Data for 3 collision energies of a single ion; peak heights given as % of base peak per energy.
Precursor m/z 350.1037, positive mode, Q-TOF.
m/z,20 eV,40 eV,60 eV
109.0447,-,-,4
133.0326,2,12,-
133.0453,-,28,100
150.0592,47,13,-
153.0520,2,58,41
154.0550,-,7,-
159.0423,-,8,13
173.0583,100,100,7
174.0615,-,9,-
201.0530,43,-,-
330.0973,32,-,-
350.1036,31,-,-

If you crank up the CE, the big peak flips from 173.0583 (C9H8F3+) to 133.0453 (C9H6F+).
Question: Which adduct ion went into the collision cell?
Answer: [M+H]+
Question: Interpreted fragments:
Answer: 330.0973 C15H18F2NO3S+, 201.0530 C10H8F3O+, 173.0583 C9H8F3+, 159.0423 C8H6F3+, 150.0592 C5H12NO2S+, 133.0453 C9H6F+, 133.0326 C5H9O2S+
Question: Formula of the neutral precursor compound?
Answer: C15H18F3NO3S
Question: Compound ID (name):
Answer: N-(1,1-dioxo-1lambda6-thian-4-yl)-3-[3-(trifluoromethyl)phenyl]propanamide
Question: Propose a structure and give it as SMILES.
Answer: O=C(CCc1cccc(C(F)(F)F)c1)NC1CCS(=O)(=O)CC1
